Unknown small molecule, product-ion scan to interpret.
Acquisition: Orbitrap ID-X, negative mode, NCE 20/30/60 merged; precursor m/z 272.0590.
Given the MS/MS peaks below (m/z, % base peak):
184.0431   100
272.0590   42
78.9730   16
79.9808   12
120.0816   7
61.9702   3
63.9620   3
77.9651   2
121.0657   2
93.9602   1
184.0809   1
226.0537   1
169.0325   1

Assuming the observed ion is [M-H]-, M is 272.0590 + 1.0073 = 273.0663 Da.
Note: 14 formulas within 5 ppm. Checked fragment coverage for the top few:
C6H16ClN5O3S +0.1 ppm, 95%
C12H8FN5O2 +0.3 ppm, 68%
C9H17F2NO2S2 -2.2 ppm, 25%
C11H15NO5S -3.0 ppm, 99%
C9H9F2N5O3 -3.9 ppm, 70%
Formula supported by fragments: C11H15NO5S, -3.0 ppm, RDBE 5.
Fragment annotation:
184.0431 C8H10NO2S-, loss of C3H4O3
79.9808 H2NO2S-, loss of C11H12O3
78.9730 HNO2S-, loss of C11H13O3
Record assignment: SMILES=Cc1ccc(S(=O)(=O)NCC(O)C(=O)O)c(C)c1; formula=C11H15NO5S
